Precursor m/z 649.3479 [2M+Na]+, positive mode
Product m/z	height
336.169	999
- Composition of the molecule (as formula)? C18H23N3O2
- What's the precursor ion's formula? C36H46N6NaO4+
- Label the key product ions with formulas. 336.169 C18H23N3NaO2+
- Degree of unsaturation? 9
- Which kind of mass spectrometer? Bruker timsTOF Pro 2
- Which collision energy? 40 eV
- CCS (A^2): 248.3
